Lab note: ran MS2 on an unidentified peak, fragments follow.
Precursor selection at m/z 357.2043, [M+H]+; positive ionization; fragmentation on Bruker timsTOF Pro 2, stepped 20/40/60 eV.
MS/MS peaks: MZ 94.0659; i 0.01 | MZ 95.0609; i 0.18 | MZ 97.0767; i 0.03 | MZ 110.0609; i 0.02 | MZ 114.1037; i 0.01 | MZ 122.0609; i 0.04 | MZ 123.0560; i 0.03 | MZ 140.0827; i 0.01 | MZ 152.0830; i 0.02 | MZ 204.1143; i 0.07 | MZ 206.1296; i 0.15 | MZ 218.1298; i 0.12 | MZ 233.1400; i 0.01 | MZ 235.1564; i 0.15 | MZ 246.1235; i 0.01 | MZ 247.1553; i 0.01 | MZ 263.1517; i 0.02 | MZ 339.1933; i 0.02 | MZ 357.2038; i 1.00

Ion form [M+H]+; neutral M computed as 357.2043 - 1.0073 = 356.1970.
Candidates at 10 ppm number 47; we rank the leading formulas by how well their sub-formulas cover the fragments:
C18H24N6O2 +2.7 ppm, 100%
C15H25FN6O3 -0.5 ppm, 99%
C16H29N4O3P -2.0 ppm, 99%
C17H28N2O6 +6.4 ppm, 99%
The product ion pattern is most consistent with C18H24N6O2 (mass error +2.7 ppm, RDBE 10).
Here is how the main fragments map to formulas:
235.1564 C12H19N4O+, loss of C6H6N2O
218.1298 C12H16N3O+, loss of C6H9N3O
206.1296 C11H16N3O+, loss of C7H9N3O
204.1143 C11H14N3O+, loss of C7H11N3O
95.0609 C5H7N2+, loss of C13H18N4O2
Fragment-to-structure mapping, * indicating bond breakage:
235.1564 *N1CCC(c2cc(O)nc(N3CCCC3)n2)C1
218.1298 *CCC(C*)c1cc(O)nc(N2CCCC2)n1
95.0609 *Cn1nccc1C
On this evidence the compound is 1-{3-[6-hydroxy-2-(pyrrolidin-1-yl)pyrimidin-4-yl]pyrrolidin-1-yl}-2-(5-methyl-1H-pyrazol-1-yl)ethan-1-one (C18H24N6O2), SMILES Cc1ccnn1CC(=O)N1CCC(c2cc(O)nc(N3CCCC3)n2)C1.
Other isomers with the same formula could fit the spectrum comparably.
